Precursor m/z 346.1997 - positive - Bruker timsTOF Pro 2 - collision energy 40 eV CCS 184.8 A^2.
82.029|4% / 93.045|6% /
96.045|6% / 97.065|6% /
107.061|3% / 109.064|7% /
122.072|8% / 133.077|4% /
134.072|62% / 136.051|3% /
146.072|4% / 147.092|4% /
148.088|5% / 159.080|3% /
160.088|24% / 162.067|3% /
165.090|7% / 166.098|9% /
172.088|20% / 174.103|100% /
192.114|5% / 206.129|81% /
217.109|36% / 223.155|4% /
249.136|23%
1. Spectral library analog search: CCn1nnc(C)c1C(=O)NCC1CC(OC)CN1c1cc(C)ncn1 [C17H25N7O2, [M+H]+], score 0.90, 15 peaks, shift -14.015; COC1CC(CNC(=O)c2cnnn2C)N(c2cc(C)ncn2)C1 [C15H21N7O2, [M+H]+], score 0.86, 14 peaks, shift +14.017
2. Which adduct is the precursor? [M+H]+
3. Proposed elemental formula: C16H23N7O2
4. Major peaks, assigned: 217.109 C11H13N4O+, 206.129 C11H16N3O+, 174.103 C10H12N3+, 160.088 C9H10N3+, 134.072 C7H8N3+
5. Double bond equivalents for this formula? 9
6. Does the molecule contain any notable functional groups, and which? amide; methoxy; pyrrolidine; pyrimidine
7. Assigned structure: C1(CNC(=O)c2cnnn2CC)CC(OC)CN1c1cc(C)ncn1
